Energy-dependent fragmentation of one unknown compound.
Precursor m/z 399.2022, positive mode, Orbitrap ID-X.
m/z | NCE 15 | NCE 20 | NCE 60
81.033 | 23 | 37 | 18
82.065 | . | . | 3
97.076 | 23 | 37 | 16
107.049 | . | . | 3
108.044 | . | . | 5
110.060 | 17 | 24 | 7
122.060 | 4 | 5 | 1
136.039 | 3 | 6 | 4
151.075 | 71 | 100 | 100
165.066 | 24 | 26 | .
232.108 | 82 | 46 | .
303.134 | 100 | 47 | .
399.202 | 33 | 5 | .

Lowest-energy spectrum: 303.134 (C16H19N2O4+) on top. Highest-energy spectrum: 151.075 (C9H11O2+) on top.
Which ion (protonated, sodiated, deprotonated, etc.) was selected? [M+H]+. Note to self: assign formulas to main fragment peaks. 303.134 C16H19N2O4+; 232.108 C12H14N3O2+; 165.066 C8H9N2O2+; 151.075 C9H11O2+; 110.060 C6H8NO+; 97.076 C5H9N2+; 81.033 C5H5O+. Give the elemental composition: C21H26N4O4. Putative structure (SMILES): c1c(CNC(=O)NCC(c2ccco2)n2nc(C)cc2C)ccc(OC)c1OC.
